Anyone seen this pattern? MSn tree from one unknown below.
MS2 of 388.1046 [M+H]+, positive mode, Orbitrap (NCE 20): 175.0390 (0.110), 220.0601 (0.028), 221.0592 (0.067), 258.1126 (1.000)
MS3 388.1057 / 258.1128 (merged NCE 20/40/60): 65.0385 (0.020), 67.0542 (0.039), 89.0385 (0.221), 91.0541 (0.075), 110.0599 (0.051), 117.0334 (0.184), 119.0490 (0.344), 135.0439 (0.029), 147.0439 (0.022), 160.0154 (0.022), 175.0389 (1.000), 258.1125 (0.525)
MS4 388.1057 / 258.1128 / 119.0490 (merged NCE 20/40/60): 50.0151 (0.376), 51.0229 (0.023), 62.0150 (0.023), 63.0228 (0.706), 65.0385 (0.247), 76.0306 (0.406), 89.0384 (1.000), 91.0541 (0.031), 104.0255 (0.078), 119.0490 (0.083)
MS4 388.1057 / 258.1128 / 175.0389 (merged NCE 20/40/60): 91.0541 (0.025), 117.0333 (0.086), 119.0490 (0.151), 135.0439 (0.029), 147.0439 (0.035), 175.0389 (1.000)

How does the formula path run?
C19H19ClN3O4+, minus C4H3ClN2O gives C15H16NO3+, minus C7H9NO2 gives C8H7O+
C19H19ClN3O4+, minus C4H3ClN2O gives C15H16NO3+, minus C5H9N gives C10H7O3+
Question: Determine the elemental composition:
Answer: C19H18ClN3O4
Question: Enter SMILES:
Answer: c1(C(=O)N2CCCC(Oc3ncc(Cl)cn3)C2)cc2cccc(OC)c2o1
